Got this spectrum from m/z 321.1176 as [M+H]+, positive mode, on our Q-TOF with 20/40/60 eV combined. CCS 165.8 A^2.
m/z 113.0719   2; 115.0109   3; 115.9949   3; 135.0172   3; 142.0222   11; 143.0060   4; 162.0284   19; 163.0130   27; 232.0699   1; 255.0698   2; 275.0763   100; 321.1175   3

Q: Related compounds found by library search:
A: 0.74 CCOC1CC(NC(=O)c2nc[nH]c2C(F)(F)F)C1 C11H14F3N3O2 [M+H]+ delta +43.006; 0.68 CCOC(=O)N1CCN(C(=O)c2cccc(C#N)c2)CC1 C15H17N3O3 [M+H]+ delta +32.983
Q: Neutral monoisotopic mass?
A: 320.1096
Q: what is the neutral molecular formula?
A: C12H15F3N4O3
Q: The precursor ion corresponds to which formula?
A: C12H16F3N4O3+
Q: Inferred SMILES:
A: CCOC(=O)N1CCC(NC(=O)c2nc[nH]c2C(F)(F)F)C1
